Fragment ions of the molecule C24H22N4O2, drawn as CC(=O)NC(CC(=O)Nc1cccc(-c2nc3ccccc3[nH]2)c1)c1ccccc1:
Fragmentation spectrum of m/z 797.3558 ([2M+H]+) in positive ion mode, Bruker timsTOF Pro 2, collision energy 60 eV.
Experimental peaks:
strong: 210.103 [C13H12N3+] 340.145 [C22H18N3O+] 399.183 [C24H23N4O2+]
medium: 131.050 [C9H7O+] 148.077 [C9H10NO+] 190.087 [C11H12NO2+] 236.084 [C14H10N3O+] 252.113 [C15H14N3O+]
weak: 105.069 [C8H9+] 106.066 [C7H8N+] 210.149 211.112 341.143 357.169 [C22H21N4O+]
CCS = 276.4
